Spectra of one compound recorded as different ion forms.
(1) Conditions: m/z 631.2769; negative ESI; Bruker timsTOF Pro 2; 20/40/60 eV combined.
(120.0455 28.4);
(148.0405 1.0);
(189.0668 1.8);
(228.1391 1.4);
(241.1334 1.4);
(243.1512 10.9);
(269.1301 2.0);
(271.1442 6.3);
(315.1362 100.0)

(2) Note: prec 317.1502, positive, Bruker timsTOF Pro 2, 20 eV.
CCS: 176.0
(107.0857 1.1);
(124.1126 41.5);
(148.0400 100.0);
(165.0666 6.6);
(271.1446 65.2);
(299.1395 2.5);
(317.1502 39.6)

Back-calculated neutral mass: 316.1421 from 631.2769 as [2M-H]-; 316.1429 from 317.1502 as [M+H]+.
formula	C17H20N2O4
fragments	from the [M+H]+ precursor, 271.1446 C16H19N2O2+; 165.0666 C8H9N2O2+; 148.0400 C8H6NO2+; 124.1126 C8H14N+
smiles	C(=O)(O)C1CC2CCCCC2N1C(=O)c1ccc(C(N)=O)cc1
